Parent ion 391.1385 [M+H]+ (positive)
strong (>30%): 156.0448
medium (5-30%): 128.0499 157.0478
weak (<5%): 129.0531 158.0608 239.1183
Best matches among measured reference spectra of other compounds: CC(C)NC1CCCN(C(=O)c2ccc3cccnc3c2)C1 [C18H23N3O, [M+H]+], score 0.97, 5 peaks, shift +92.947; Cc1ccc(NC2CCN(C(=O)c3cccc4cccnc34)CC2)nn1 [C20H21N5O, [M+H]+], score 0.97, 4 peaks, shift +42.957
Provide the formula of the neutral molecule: C19H17F3N4O2
What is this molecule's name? 3-{2-[5-(2,2,2-trifluoroethyl)-1,3,4-oxadiazol-2-yl]piperidine-1-carbonyl}quinoline
SMILES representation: n1nc(CC(F)(F)F)oc1C1CCCCN1C(=O)c1cnc2ccccc2c1
Which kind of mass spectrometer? Bruker timsTOF Pro 2
CE: 40 eV
Collision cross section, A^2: 193.6
